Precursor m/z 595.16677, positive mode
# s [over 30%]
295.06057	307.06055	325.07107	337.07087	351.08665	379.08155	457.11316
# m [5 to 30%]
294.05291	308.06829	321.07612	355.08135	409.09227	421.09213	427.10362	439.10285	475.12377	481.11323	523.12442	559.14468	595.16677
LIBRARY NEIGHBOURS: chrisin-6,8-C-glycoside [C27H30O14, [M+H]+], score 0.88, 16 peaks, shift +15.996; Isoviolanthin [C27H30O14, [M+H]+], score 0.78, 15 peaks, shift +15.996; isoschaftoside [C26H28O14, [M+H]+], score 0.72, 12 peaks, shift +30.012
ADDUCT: [M+H]+
NEUTRAL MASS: 594.1585
FORMULA: C27H30O15
NP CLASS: Shikimates and Phenylpropanoids; Isoflavonoids; Isoflavones
SMILES: O=c1c(-c2ccc(O)cc2)coc2c(C3OC(CO)C(O)C(O)C3O)c(O)c(C3OC(CO)C(O)C(O)C3O)c(O)c12
NAME: Paniculatin
MAIN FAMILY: Rutaceae
INSTRUMENT: Orbitrap ID-X, MSn scans merged into one pseudo-MS2
COLLISION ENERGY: NCE 15/20/40/60 merged
